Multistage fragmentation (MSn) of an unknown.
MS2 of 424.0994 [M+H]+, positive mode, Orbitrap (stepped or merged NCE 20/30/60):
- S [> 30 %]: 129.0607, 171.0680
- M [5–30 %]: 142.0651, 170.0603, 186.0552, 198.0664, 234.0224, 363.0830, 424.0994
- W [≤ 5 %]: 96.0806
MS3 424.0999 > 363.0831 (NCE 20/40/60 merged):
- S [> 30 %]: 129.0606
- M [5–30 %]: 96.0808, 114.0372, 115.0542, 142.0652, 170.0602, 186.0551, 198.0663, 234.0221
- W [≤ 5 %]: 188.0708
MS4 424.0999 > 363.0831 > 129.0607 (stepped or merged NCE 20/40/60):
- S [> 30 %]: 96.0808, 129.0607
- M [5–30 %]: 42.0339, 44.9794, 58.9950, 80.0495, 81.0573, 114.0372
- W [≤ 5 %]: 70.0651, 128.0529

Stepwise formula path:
C18H22N3O5S2+ -(CH3NO2)-> C17H19N2O3S2+ -(C11H8NO3S)-> C6H11NS+
Provide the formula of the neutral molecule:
C18H21N3O5S2
What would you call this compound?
Prinomastat
Translate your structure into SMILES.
CC1(C)SCCN(S(=O)(=O)c2ccc(Oc3ccncc3)cc2)C1C(=O)NO
